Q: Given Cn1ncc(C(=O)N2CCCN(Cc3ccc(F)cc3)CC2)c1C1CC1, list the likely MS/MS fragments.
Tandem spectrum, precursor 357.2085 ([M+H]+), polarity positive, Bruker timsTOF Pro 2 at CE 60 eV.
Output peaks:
MZ rel_int assignment
77.039 28 C6H5+
80.050 182
92.050 34
93.045 56 C5H5N2+
93.058 86
94.066 269
104.050 25
105.046 235
106.053 107 C6H6N2+
109.046 60 C7H6F+
121.077 1000
149.072 138 C8H9N2O+
Ion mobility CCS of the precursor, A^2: 183.7
